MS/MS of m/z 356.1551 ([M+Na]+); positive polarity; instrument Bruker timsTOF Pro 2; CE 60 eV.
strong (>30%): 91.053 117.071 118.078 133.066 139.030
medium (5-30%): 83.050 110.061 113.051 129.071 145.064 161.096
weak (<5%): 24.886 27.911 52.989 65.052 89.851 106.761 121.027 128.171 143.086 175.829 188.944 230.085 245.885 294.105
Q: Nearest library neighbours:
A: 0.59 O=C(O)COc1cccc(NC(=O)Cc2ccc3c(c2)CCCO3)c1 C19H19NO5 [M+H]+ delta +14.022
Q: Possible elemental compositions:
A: C13H19N9O2 (-0.9 ppm), C18H21F2N3O (+1.8 ppm), C14H27ClF3NO2 (-7.1 ppm), C15H25F2N3OS (-8.3 ppm); 33 CHNOPSFCl formulas within 10 ppm
Q: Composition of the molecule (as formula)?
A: C18H21F2N3O
Q: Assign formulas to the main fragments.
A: 139.030 C6H4FN2O+, 113.051 C5H6FN2+, 110.061 C6H8NO+, 91.053 C7H7+, 83.050 C5H7O+
Q: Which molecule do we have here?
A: 1-(2,2-difluoroethyl)-5-(2,5-dimethyl-3-phenylpyrrolidine-1-carbonyl)-1H-pyrazole
Q: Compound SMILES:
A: CC1CC(c2ccccc2)C(C)N1C(=O)c1ccnn1CC(F)F
